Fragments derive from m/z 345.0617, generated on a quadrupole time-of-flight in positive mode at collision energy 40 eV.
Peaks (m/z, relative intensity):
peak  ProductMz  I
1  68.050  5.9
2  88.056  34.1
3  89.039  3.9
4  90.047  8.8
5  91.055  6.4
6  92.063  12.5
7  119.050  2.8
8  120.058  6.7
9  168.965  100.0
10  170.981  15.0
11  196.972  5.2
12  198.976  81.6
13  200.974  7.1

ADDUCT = [M+H]+
FORMULA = C14H18BrFN2O2
GROUPS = amide, methoxy, secondary amine, benzene ring, pyrrolidine, aryl bromide
SMILES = COc1ccc(Br)cc1CN(C)C(=O)C1CC(F)CN1
NAME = (2R,4S)-N-[(5-bromo-2-methoxyphenyl)methyl]-4-fluoro-N-methylpyrrolidine-2-carboxamide
